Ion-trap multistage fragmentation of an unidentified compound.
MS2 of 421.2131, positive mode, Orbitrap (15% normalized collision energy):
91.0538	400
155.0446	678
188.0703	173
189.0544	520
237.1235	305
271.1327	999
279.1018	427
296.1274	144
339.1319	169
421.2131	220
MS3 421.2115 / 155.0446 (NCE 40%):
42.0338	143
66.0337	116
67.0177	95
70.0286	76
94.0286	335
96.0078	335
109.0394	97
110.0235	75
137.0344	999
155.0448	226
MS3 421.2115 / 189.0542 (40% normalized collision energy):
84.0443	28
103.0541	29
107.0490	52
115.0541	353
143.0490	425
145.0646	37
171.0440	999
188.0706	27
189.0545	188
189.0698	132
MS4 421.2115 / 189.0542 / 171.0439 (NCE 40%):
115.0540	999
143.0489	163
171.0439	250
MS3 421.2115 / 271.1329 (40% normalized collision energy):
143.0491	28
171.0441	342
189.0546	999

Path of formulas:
C25H29N2O4+, minus C19H22O gives C6H7N2O3+
C25H29N2O4+, minus C14H20N2O gives C11H9O3+, minus H2O gives C11H7O2+
C25H29N2O4+, minus C8H10N2O gives C17H19O3+
1. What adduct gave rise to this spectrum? [M+H]+
2. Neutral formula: C25H28N2O4
3. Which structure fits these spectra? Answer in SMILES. CC1=C(C(=O)OC2CCCC2C)C(c2ccccc2OCc2ccccc2)NC(=O)N1
